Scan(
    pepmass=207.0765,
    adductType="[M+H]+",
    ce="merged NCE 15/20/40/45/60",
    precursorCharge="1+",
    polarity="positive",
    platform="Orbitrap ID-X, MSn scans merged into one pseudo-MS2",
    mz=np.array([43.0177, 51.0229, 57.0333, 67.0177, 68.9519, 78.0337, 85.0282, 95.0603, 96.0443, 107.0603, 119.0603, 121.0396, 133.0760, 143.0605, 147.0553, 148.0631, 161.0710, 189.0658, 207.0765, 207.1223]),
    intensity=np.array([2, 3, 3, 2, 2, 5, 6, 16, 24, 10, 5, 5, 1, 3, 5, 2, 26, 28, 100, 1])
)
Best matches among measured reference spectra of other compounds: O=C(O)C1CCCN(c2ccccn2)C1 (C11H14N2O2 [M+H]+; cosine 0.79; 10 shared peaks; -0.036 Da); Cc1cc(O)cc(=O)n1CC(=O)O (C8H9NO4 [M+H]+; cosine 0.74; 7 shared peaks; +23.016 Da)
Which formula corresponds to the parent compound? C10H10N2O3
Annotation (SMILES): C1=CC2=NC(=O)CC(C)(C(=O)O)N2C=C1
